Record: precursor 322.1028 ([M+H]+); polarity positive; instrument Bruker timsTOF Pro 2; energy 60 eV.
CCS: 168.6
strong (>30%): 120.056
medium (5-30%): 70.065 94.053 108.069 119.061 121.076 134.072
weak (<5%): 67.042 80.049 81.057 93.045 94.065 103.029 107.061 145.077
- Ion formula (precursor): C15H17FN3O2S+
- Formula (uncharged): C15H16FN3O2S
- How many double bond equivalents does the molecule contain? 9
- Structural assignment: C1CCCN1c1ncccc1NS(=O)(=O)c1cccc(F)c1
